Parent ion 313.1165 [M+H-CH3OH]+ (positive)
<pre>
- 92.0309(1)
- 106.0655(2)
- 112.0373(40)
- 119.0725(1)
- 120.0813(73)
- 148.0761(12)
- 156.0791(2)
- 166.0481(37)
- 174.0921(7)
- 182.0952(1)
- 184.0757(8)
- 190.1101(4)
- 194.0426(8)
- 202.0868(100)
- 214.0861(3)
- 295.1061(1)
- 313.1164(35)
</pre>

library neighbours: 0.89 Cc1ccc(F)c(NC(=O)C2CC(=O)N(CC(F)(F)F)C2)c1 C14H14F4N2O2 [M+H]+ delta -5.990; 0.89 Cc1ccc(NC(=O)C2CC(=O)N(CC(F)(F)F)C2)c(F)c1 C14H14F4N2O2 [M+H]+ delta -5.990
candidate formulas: C13H29ClN2O2S2 (-1.3 ppm), C16H19F3N2O3 (+1.9 ppm), C11H20ClF3N6O (+4.4 ppm), C14H16F4N6 (-5.3 ppm), C9H16F4N8O2 (+6.4 ppm); 72 CHNOPSFCl formulas within 10 ppm
formula: C16H19F3N2O3
smiles: COC(C)c1cccc(NC(=O)C2CC(=O)N(CC(F)(F)F)C2)c1
instrument: Bruker timsTOF Pro 2
collision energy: 20 eV
ccs: 168.7
